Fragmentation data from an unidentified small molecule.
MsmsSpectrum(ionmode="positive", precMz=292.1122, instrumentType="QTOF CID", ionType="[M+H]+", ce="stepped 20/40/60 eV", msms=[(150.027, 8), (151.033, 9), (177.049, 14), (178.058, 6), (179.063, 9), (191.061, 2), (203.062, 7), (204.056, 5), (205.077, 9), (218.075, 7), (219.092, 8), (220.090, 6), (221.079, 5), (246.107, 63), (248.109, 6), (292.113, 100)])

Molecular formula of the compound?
C14H17N3O2S
functional_groups:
carboxylic acid; aniline nitrogen; thiophene; pyrimidine
Annotation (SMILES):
Cc1nc(NC(C)C(=O)O)c2c3c(sc2n1)CCCC3
